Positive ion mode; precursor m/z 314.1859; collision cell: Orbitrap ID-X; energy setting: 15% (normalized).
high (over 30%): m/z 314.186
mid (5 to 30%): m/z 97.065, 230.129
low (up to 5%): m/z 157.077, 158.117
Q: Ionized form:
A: [M+H]+
Q: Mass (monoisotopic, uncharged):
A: 313.1790
Q: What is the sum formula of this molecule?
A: C18H23N3O2
Q: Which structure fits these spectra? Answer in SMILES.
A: c1ccc(-c2cc(CN3CCOC4(CCCOC4)C3)[nH]n2)cc1
